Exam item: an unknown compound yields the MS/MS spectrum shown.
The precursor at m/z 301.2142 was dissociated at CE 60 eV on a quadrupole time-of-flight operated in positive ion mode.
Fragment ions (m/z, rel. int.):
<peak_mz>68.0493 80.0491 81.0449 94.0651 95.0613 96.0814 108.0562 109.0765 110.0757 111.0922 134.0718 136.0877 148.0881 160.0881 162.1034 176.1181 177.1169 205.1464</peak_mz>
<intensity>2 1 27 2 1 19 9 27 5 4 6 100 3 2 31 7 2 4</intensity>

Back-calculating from [M+H]+, 301.2142 - 1.0073 yields a neutral mass of 300.2069 Da.
Even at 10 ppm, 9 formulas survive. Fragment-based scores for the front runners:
C13H25FN6O -1.5 ppm, 78%
C16H24N6 +2.3 ppm, 97%
C15H29ClN4 -3.8 ppm, 34%
C15H28N2O4 +6.7 ppm, 33%
C13H28N6S -9.0 ppm, 79%
Best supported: C16H24N6, mass error +2.3 ppm, RDBE 8.
Fragment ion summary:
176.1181 C10H14N3+, loss of C6H11N3
162.1034 C9H12N3+, loss of C7H13N3
136.0877 C7H10N3+, loss of C9H15N3
109.0765 C6H9N2+, loss of C10H16N4
108.0562 C5H6N3+, loss of C11H19N3
96.0814 C6H10N+, loss of C10H15N5
81.0449 C4H5N2+, loss of C12H20N4
Confirmed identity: 1-[(1-ethyl-1H-imidazol-2-yl)methyl]-3-{5H,6H,7H-pyrrolo[2,1-c][1,2,4]triazol-3-yl}piperidine, C16H24N6, CCn1ccnc1CN1CCCC(c2nnc3n2CCC3)C1
